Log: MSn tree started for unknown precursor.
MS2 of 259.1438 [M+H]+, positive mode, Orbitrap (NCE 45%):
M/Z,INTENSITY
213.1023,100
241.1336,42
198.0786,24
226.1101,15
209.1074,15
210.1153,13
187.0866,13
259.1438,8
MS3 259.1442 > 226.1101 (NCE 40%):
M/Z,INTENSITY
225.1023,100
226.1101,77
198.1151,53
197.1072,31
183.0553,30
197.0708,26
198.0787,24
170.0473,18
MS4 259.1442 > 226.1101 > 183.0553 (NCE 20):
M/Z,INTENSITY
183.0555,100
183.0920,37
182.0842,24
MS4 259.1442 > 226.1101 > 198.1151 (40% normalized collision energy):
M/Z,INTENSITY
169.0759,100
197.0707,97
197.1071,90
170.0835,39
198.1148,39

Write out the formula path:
C15H19N2O2+ -(CH5O)-> C14H14N2O+ -(C3H7)-> C11H7N2O+
C15H19N2O2+ -(CH5O)-> C14H14N2O+ -(CO)-> C13H14N2+
Formula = C15H18N2O2
Smiles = COc1cccc2c(N3CCCC(O)C3)nccc12
